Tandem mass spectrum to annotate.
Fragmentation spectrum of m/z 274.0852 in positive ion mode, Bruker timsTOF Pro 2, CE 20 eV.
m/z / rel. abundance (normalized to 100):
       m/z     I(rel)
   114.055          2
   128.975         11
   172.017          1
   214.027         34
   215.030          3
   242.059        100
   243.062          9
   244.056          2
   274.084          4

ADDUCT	[M+H]+
NEUTRAL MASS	273.0768
PRECURSOR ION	C12H17ClNO4+
FRAGMENTS	242.059 C11H13ClNO3+; 214.027 C9H9ClNO3+; 128.975 C5H2ClO2+
NEUTRAL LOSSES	CH4O (methanol) to 242.059
FORMULA	C12H16ClNO4
RDBE	5
GROUPS	amide; methoxy; morpholine; furan; aryl chloride
SMILES	N1(C(=O)c2ccc(Cl)o2)CCOCC1CCOC
